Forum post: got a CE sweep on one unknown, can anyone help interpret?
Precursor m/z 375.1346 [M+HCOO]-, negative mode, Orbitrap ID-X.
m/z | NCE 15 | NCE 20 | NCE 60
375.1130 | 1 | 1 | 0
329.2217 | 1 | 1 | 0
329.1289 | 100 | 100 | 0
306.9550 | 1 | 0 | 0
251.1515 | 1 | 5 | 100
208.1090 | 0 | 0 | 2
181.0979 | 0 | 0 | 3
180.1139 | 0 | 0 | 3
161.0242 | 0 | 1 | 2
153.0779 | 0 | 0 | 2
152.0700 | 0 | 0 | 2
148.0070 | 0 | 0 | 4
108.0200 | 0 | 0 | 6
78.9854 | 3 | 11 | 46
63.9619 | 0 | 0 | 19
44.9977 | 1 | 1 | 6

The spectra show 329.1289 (C13H21N4O4S-) as the strongest signal at low energy, with 251.1515 (C12H19N4O2-) taking its place at high energy.
{"fragments": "329.1289 C13H21N4O4S-, 251.1515 C12H19N4O2-, 78.9854 CH3O2S-, 63.9619 O2S-", "formula": "C13H22N4O4S", "smiles": "CN(CC(=O)Nc1cnn(CC2CCOCC2)c1)S(C)(=O)=O"}
